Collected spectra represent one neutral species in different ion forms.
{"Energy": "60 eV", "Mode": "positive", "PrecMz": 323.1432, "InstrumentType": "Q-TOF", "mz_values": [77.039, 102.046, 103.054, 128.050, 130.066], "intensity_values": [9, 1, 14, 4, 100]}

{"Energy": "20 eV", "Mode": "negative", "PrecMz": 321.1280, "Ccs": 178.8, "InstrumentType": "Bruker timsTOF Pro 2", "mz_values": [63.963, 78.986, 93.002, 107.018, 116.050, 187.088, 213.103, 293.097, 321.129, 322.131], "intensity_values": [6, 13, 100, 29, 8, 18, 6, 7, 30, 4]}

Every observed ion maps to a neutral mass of 322.1359 from 323.1432 as [M+H]+, 322.1353 from 321.1280 as [M-H]-.
- Based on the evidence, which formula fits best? C16H22N2O3S
- Which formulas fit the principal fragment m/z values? from the [M-H]- precursor, 187.088 C11H11N2O-, 116.050 C8H6N-, 107.018 C3H7O2S-, 93.002 C2H5O2S-, 78.986 CH3O2S-
- What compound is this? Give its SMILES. c1cccc2ccn(CCC(=O)NC(C)CS(=O)(=O)CC)c12
